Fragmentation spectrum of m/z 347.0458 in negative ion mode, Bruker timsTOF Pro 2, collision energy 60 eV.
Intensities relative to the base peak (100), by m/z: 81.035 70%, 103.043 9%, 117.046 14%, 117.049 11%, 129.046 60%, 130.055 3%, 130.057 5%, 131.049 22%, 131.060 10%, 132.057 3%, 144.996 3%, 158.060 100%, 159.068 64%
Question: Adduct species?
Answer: [M-H]-
Question: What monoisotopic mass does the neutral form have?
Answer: 348.0528
Question: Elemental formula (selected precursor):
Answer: C14H11N4O5S-
Question: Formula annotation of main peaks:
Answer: 159.068 C8H7N4-, 129.046 C8H5N2-, 81.035 C5H5O-
Question: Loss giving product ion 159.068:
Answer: C6H4O5S
Question: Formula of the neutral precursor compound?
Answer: C14H12N4O5S
Question: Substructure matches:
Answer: carboxylic acid, aniline nitrogen, sulfonamide, benzene ring, furan
Question: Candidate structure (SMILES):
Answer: Cc1oc(C(=O)O)cc1S(=O)(=O)Nc1ccc(-c2nnc[nH]2)cc1
